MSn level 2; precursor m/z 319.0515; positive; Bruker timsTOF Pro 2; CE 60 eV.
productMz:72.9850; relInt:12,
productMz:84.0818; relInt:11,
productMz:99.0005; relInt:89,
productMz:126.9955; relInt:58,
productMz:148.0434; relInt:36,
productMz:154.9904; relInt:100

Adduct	[M+H]+
Candidate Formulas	C12H15ClN2O4S (+0.4 ppm), C16H12FO4P (-4.7 ppm), C10H8F2N4O6 (+9.5 ppm); 86 CHNOPSFCl formulas within 10 ppm
Formula	C12H15ClN2O4S
Fragments	148.0434 C5H10NO2S+; 84.0818 C5H10N+; 72.9850 CHN2S+
Smiles	O=C(NCCN1CCCS1(=O)=O)c1cc(Cl)ccc1O
